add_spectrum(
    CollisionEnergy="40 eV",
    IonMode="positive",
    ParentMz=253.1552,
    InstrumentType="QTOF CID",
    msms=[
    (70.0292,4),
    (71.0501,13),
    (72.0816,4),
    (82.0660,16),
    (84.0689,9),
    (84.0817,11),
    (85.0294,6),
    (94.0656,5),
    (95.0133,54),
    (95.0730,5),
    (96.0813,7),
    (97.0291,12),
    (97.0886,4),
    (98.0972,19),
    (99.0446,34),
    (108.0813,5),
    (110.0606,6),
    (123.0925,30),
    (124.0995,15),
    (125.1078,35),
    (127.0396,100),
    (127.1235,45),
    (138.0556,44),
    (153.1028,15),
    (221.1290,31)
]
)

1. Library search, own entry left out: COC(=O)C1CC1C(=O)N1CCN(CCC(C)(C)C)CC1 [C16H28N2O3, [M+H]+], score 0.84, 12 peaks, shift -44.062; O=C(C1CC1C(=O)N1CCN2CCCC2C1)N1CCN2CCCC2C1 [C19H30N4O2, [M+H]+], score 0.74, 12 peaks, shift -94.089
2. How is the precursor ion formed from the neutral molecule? [M+H]+
3. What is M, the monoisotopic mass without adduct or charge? 252.1474
4. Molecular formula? C13H20N2O3
5. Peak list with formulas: 138.0556 C7H8NO2+, 127.1235 C7H15N2+, 127.0396 C6H7O3+, 125.1078 C7H13N2+, 95.0133 C5H3O2+
6. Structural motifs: ester; amide; methoxy; tertiary amine; piperazine
7. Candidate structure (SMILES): C(=O)(C1CC1C(=O)OC)N1CCN(C2CC2)CC1
